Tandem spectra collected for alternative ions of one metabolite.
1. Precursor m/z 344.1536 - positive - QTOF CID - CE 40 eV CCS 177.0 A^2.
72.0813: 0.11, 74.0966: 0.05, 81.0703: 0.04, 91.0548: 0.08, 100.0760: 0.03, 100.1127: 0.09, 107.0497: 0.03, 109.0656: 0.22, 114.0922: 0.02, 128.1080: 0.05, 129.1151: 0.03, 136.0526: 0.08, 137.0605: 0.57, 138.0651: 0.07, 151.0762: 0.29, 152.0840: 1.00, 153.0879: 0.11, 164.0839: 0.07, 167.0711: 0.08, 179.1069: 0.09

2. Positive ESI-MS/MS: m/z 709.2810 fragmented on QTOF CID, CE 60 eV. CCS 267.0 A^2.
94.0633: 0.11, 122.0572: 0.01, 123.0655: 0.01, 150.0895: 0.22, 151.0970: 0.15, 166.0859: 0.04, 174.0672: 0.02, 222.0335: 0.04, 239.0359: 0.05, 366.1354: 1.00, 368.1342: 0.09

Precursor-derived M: 343.1463 from 344.1536 as [M+H]+, 343.1459 from 709.2810 as [2M+Na]+.
{"formula": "C16H25NO5S", "fragments": "from the [2M+Na]+ precursor, 366.1354 C16H25NNaO5S+; 239.0359 C9H12NaO4S+; 150.0895 C7H13NNaO+; 94.0633 C4H9NNa+", "smiles": "CCN(CC)C(=O)C(C)S(=O)(=O)c1cc(OC)c(OC)cc1C"}
